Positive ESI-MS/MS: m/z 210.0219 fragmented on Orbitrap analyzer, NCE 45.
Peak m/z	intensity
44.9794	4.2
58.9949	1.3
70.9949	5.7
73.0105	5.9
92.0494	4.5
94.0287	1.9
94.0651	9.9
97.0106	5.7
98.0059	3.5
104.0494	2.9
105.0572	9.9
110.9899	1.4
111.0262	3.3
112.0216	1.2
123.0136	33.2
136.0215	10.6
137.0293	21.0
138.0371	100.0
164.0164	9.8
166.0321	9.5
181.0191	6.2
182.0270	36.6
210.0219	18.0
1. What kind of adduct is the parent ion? [M+H]+
2. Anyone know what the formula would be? C9H7NO3S
3. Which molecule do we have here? 2-(furan-2-yl)-5-methyl-1,3-thiazole-4-carboxylic acid
4. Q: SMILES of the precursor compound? Cc1sc(-c2ccco2)nc1C(=O)O
